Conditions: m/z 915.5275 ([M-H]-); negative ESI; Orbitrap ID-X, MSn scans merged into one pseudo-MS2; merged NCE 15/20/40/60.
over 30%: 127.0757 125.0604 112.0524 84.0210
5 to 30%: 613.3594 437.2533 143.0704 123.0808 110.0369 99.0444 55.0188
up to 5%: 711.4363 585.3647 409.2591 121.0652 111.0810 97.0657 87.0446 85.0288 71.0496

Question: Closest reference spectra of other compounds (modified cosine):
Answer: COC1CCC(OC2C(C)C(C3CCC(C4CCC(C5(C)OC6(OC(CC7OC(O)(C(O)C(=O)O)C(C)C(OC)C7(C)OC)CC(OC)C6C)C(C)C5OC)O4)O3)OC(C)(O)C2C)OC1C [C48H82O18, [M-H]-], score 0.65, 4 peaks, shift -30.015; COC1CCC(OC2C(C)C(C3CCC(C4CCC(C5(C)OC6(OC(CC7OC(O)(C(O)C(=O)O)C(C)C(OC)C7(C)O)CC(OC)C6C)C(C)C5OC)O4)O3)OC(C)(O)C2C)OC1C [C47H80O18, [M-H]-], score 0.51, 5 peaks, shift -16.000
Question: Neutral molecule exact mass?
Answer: 916.5396
Question: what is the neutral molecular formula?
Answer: C47H80O17
Question: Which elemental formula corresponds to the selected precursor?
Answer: C47H79O17-
Question: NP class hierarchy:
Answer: Polyketides > Polyethers
Question: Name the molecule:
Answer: Maduramicin
Question: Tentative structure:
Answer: COC1CC(OC2CC(C3OC(C)(O)C(C)CC3C)OC2C2(C)CCC(C3(C)CCC4(CC(O)C(C)C(C(C)C5OC(O)(CC(=O)O)C(C)C(OC)C5OC)O4)O3)O2)OC(C)C1OC
Question: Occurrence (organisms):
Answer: Actinomadura yumaensis
